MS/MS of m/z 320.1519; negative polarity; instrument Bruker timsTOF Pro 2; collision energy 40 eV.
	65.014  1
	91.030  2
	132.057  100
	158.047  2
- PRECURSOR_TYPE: [M-H]-
- Elemental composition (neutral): C18H19N5O
- Major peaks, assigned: 132.057 C7H6N3-
- Present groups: lactam; nitrile; pyridine
- Molecular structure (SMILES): Cc1ccnc(NCC2CC(=O)N(C)C2c2ccncc2)c1C#N
